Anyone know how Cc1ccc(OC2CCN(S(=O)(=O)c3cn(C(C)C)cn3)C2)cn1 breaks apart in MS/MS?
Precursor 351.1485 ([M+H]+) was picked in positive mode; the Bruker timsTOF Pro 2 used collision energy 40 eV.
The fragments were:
[82.0658, 3]
[99.0015, 4]
[109.0765, 3]
[110.0606, 100]
[114.9965, 5]
[117.0124, 3]
[130.9917, 12]
[136.0873, 7]
[141.0482, 6]
[157.0434, 7]
[159.0591, 4]
[173.0386, 31]
[191.0493, 2]
[200.0494, 38]
[242.0966, 14]
